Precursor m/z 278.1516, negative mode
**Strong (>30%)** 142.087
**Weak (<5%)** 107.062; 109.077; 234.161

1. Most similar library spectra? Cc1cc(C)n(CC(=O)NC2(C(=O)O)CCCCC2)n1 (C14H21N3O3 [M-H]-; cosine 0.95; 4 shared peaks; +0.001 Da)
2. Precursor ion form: [M-H]-
3. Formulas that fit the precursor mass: C11H22FN3O4 (-2.0 ppm), C14H21N3O3 (+2.1 ppm), C13H26ClNO3 (-4.5 ppm), C9H22ClN7O (+5.2 ppm), C14H21F4N (-7.7 ppm); 11 CHNOPSFCl formulas within 10 ppm
4. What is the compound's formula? C14H21N3O3
5. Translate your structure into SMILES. Cc1n[nH]c(C)c1CC(=O)N1CCCCC1CC(=O)O
6. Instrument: Bruker timsTOF Pro 2
7. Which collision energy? 40 eV
8. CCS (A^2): 167.7
